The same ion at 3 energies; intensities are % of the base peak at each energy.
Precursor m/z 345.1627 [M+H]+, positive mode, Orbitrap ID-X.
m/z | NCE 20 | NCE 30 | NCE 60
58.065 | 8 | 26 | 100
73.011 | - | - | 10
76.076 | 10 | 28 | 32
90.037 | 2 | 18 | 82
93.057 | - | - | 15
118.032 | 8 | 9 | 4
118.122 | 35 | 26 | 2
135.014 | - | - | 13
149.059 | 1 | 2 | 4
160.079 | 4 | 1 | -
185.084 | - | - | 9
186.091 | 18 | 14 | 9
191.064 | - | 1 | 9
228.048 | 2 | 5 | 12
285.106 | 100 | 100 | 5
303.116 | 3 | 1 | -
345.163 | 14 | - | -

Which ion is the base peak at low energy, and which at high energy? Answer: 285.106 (C16H17N2OS+) and 58.065 (C3H8N+), respectively.
FORMULA: C19H24N2O2S
SMILES: CC(C)OCCCNC(=S)Nc1ccc(Oc2ccccc2)cc1
